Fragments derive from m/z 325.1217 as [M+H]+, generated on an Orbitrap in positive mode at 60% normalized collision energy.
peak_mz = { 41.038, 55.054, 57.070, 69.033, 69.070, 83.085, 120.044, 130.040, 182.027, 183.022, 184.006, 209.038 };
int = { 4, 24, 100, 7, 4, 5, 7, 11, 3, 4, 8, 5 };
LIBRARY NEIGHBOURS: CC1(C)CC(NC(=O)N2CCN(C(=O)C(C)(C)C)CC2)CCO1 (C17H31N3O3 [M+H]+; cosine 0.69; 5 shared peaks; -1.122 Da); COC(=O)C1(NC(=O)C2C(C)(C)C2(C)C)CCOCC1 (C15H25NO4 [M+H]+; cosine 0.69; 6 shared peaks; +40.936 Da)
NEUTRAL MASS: 324.1144
FORMULA: C15H20N2O4S
FRAGMENTS: 69.033 C4H5O+; 57.070 C4H9+; 55.054 C4H7+
GROUPS: carboxylic acid, nitrile, sulfonamide, benzene ring
SMILES: CC(C)(C)CC(CC(=O)O)NS(=O)(=O)c1ccccc1C#N
